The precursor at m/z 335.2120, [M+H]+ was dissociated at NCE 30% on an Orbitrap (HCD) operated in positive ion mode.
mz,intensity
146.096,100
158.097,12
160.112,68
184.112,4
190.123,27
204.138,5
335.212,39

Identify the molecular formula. C22H26N2O. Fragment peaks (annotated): 204.138 C13H18NO+; 190.123 C12H16NO+; 184.112 C13H14N+; 160.112 C11H14N+; 158.097 C11H12N+; 146.096 C10H12N+. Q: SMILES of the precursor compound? Cc1c(C)n(CC(O)CN2CCc3ccccc3C2)c2ccccc12.
